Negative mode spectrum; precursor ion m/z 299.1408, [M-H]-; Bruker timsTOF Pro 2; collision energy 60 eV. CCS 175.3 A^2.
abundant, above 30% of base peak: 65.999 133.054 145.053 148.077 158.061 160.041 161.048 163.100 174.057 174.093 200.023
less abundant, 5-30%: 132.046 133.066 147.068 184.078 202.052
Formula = C17H20N2O3
Smiles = Cc1cc(O)c(C(C)C)cc1NC(=O)c1conc1C1CC1
